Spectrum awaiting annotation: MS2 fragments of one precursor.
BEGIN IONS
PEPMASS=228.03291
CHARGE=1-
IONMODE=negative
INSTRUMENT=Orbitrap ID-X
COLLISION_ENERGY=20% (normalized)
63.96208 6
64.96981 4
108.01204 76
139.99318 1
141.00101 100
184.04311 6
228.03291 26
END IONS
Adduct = [M-H]-
Neutral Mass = 229.0409
Precursor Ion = C9H10NO4S-
Fragments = 184.04311 C8H10NO2S-; 141.00101 C6H5O2S-; 108.01204 C2H6NO2S-; 64.96981 HO2S-; 63.96208 O2S-
Neutral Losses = CO2 (carbon dioxide) to 184.04311
Formula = C9H11NO4S
Groups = carboxylic acid; sulfonamide; benzene ring
Smiles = CN(C)S(=O)(=O)c1cccc(C(=O)O)c1
